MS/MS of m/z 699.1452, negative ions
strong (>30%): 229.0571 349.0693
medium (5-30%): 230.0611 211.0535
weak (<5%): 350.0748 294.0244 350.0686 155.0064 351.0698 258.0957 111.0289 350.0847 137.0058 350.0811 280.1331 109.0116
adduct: [2M-H]-
neutral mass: 350.0759
formula: C16H18N2O3S2
name: N-[3-(cyclopropylsulfamoyl)phenyl]-3-(thiophen-3-yl)propanamide
smiles: O=C(CCc1ccsc1)Nc1cccc(S(=O)(=O)NC2CC2)c1
instrument: Bruker timsTOF Pro 2
collision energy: 60 eV
ccs: 252.2
